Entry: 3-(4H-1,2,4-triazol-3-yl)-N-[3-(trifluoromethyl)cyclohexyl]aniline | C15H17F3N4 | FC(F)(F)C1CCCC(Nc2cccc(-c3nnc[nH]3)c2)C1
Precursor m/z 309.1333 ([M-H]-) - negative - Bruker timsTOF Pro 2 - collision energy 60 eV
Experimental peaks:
129.0444 = 7 "C8H5N2-"; 131.0481 = 46; 158.0600 = 100 "C8H6N4-"
